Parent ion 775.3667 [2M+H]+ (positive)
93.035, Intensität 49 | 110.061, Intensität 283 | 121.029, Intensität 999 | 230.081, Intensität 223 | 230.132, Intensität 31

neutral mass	387.1794
formula	C20H25N3O5
fragments	230.081 C13H12NO3+; 121.029 C7H5O2+; 110.061 C6H8NO+
rdbe	10
smiles	COC(=O)N1CCC(NC(=O)c2ccc(OCc3c(C)noc3C)cc2)CC1
name	methyl 4-{4-[(3,5-dimethyl-1,2-oxazol-4-yl)methoxy]benzamido}piperidine-1-carboxylate
instrument	Bruker timsTOF Pro 2
collision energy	60 eV
ccs	273.8
